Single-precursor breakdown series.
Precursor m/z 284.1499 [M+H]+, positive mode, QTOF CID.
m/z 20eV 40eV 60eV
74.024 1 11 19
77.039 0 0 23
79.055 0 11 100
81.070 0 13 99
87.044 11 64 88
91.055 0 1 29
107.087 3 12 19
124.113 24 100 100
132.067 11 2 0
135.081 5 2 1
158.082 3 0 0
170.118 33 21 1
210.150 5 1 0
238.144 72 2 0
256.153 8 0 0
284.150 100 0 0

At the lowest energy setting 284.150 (C14H22NO5+) is the base peak; at the highest, 124.113 (C8H14N+) is.
What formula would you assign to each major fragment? 238.144 C13H20NO3+; 170.118 C9H16NO2+; 132.067 C5H10NO3+; 124.113 C8H14N+; 107.087 C8H11+; 91.055 C7H7+; 87.044 C4H7O2+; 81.070 C6H9+. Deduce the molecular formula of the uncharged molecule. C14H21NO5. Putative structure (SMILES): O=C(O)C1CC2CCCCC2N1C(=O)C1COCCO1.
